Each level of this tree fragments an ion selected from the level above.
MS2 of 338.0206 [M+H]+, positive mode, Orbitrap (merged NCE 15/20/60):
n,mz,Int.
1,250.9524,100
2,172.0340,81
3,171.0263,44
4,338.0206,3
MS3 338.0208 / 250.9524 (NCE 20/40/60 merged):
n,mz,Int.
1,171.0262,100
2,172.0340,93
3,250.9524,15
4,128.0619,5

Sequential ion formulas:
C15H17BrNOS+, minus C4H9NO gives C11H8BrS+
{"formula": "C15H16BrNOS", "smiles": "Brc1cc(-c2ccccc2)c(CN2CCOCC2)s1", "name": "4-[(5-bromo-3-phenyl-2-thienyl)methyl]morpholine"}
